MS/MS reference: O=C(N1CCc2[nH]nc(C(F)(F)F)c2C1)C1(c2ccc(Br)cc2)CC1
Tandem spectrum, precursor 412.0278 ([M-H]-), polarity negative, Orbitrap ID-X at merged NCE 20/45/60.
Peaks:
>30%: 161.0330, 412.0274
5-30%: 41.9983, 78.9186, 151.0313, 216.0390
<5%: 93.0141, 113.0204, 188.0439
